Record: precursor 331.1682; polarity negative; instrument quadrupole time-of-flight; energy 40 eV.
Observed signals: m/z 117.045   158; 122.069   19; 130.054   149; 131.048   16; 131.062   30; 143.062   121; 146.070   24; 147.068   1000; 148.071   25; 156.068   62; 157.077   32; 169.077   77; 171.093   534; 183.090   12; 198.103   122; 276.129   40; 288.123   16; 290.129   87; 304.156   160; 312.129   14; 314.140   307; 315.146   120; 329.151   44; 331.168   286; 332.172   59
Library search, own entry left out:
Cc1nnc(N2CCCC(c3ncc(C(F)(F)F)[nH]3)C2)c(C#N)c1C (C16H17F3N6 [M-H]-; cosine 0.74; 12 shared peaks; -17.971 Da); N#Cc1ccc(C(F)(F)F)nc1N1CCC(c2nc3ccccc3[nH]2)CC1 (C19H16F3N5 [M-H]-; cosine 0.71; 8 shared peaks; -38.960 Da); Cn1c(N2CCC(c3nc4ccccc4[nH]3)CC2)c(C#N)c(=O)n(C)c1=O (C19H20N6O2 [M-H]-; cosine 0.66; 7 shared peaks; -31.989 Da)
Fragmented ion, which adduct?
[M-H]-
Formula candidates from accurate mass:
C19H20N6 (+1.6 ppm), C10H26ClFN6O3 (+4.8 ppm), C18H27F3S (-9.3 ppm); 36 CHNOPSFCl formulas within 10 ppm
Composition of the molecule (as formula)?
C19H20N6
Interpreted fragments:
314.140 C19H16N5-; 304.156 C18H18N5-; 198.103 C12H12N3-; 171.093 C11H11N2-; 147.068 C7H7N4-; 143.062 C9H7N2-; 130.054 C8H6N2-; 117.045 C7H5N2-
Structure, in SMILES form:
Cc1nnc(N2CCCC(c3nc4ccccc4[nH]3)C2)c(C#N)c1C
